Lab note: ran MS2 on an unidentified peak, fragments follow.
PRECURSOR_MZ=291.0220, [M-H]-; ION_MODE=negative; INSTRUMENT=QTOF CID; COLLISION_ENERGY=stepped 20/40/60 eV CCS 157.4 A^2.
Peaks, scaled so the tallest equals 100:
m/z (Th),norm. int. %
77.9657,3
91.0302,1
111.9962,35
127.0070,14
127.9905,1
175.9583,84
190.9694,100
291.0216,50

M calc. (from [M-H]-): 291.0220 + 1.0073 = 292.0293 Da
Accurate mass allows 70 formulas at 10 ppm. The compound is C10H13ClN2O4S (+2.8 ppm, 5 rings plus double bonds).
Assign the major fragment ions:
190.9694 C5H4ClN2O2S-, loss of C5H8O2
175.9583 C5H3ClNO2S-, loss of C5H9NO2
111.9962 C5H3ClN-, loss of C5H9NO4S
77.9657 NO2S-, loss of C10H12ClNO2
Substructure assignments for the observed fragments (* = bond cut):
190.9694 *NS(=O)(=O)c1cncc(Cl)c1
175.9583 *S(=O)(=O)c1cncc(Cl)c1
111.9962 *c1cncc(Cl)c1
77.9657 *NS(*)(=O)=O
The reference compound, CCCC(NS(=O)(=O)c1cncc(Cl)c1)C(=O)O, has the formula C10H13ClN2O4S.
Closely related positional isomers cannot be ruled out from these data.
